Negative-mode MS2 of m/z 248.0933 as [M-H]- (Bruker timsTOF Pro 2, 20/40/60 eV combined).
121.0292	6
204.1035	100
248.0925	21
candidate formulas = C13H15NO4 (+1.9 ppm), C14H11N5 (-3.5 ppm), C8H16ClN5O2 (+5.3 ppm), C8H15F4NO3 (+7.1 ppm); 10 CHNOPSFCl formulas within 10 ppm
formula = C13H15NO4
smiles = CC1CN(C(=O)c2ccc(C(=O)O)cc2)CCO1
